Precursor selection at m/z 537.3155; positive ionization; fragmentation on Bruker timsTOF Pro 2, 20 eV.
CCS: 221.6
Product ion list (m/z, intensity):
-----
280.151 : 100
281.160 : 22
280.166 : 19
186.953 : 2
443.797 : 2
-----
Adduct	[2M+Na]+
Formula	C13H23NO4
Fragments	280.151 C13H23NNaO4+
Rdbe	3
